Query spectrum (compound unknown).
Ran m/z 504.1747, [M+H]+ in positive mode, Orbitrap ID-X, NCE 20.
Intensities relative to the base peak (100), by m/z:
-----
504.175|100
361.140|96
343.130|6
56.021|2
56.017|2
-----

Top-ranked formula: C26H20F3N7O
How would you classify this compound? Benzene and substituted derivatives / Anilides
Please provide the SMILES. Cc1ccc(C(=O)Nc2cccc(C(F)(F)F)c2)cc1Nc1nc(-c2cccnc2)nc2c1cnn2C
Substance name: NVP-BHG712
